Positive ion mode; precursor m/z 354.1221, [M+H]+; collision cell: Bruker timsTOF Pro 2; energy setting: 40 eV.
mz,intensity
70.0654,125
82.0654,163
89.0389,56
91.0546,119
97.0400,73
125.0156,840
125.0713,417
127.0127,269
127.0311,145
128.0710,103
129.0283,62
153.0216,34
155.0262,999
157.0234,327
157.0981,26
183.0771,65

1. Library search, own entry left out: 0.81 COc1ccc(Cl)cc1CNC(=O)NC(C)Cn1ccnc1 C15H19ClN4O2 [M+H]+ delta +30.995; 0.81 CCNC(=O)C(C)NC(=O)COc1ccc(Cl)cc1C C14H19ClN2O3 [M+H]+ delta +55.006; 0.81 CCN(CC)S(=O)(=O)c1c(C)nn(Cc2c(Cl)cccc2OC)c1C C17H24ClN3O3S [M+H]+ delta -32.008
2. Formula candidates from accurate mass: C16H20ClN3O4 (+1.7 ppm), C17H23NO3S2 (+8.2 ppm), C11H18ClF2N7O2 (-8.6 ppm), C13H21ClF5NO2 (-9.3 ppm); 82 CHNOPSFCl formulas within 10 ppm
3. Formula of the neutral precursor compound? C16H20ClN3O4
4. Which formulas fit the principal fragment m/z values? 155.0262 C8H8ClO+; 128.0710 C6H10NO2+; 127.0311 C7H8Cl+; 125.0713 C6H9N2O+; 125.0156 C7H6Cl+; 91.0546 C7H7+; 82.0654 C5H8N+; 70.0654 C4H8N+
5. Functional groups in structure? lactam; methoxy; urea; benzene ring; piperidine; aryl chloride
6. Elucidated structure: COc1ccc(Cl)cc1CNC(=O)N1CCC2(CC1)NC(=O)CO2
7. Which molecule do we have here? N-[(5-chloro-2-methoxyphenyl)methyl]-3-oxo-1-oxa-4,8-diazaspiro[4.5]decane-8-carboxamide
